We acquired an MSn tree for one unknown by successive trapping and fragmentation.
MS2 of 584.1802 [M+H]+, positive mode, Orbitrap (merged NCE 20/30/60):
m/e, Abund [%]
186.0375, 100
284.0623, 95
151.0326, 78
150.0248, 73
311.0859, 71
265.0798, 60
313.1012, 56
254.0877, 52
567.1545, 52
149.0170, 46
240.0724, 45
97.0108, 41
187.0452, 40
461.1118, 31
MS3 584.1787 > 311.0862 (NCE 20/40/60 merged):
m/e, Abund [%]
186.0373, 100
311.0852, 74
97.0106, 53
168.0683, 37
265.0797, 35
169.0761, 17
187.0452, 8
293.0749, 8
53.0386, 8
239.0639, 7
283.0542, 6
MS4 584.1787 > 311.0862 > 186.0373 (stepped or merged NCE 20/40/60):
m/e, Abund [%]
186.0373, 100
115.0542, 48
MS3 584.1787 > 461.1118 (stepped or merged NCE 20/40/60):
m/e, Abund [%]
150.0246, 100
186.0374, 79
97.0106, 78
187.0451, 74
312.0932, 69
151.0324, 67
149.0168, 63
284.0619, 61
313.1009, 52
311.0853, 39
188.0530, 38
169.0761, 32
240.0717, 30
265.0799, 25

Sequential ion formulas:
C31H30N5O3S2+ -(C7H9NO)-> C24H21N4O2S2+
Question: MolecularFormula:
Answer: C31H29N5O3S2
Question: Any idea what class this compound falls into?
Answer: Tetralins
Question: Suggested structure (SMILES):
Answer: NCc1ccc(OCCCc2sc(-c3ccc4c(c3)C(=NNc3nc5ccccc5s3)CCC4)nc2C(=O)O)cc1
